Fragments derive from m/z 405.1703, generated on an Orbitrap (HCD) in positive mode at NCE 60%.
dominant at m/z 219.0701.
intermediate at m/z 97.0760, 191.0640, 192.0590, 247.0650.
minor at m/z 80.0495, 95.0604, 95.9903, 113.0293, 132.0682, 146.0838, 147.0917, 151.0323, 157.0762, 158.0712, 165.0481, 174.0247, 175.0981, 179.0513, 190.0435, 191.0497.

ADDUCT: [M+H]+
FORMULA: C18H24N6O3S
FRAGMENTS: 247.0650 C11H11N4OS+; 219.0701 C10H11N4S+; 97.0760 C5H9N2+
SMILES: n1nc(SCC(=O)N2CCN(C(=O)OCC)CC2)ccc1-n1nc(C)cc1C
